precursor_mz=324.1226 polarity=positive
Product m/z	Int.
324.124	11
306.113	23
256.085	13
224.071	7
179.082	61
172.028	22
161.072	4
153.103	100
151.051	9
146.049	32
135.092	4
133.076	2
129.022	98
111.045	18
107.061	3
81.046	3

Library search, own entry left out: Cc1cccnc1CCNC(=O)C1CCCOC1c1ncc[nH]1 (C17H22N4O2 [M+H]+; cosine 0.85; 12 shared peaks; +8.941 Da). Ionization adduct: [M+H]+. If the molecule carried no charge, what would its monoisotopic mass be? 323.1149. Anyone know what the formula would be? C14H18ClN5O2. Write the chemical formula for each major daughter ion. 179.082 C9H11N2O2+; 153.103 C8H13N2O+; 129.022 C5H6ClN2+. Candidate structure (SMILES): Cn1cc(Cl)c(CNC(=O)C2CCCOC2c2cn[nH]c2)n1. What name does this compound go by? (2R,3R)-N-[(4-chloro-1-methyl-1H-pyrazol-3-yl)methyl]-2-(1H-pyrazol-4-yl)oxane-3-carboxamide. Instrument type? Bruker timsTOF Pro 2. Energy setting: 20 eV. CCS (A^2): 169.2.
